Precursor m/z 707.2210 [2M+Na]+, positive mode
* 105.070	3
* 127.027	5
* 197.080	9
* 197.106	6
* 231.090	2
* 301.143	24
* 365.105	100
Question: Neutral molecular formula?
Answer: C17H18N4O2S
Question: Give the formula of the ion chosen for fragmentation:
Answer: C34H36N8NaO4S2+
Question: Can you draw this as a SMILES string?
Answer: CCn1c(-c2ccccn2)nnc1S(=O)(=O)Cc1ccc(C)cc1
Question: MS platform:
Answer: Bruker timsTOF Pro 2
Question: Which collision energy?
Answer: 40 eV
Question: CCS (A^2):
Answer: 259.1
